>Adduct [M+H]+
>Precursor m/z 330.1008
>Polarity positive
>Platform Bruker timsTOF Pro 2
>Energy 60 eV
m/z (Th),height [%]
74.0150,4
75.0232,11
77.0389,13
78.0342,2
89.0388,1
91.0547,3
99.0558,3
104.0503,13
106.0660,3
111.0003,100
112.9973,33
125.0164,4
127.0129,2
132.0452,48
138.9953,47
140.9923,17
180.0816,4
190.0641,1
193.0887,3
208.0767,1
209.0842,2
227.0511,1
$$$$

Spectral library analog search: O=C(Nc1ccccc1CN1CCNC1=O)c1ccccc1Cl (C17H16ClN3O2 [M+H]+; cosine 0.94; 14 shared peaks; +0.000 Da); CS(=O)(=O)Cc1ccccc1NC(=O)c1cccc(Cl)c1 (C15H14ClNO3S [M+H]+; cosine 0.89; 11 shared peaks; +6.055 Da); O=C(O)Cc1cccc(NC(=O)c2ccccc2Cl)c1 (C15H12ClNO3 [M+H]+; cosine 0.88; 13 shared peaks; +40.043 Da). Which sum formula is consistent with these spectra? C17H16ClN3O2. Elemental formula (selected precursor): C17H17ClN3O2+. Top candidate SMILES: O=C(Nc1ccccc1CN1CCNC1=O)c1cccc(Cl)c1.
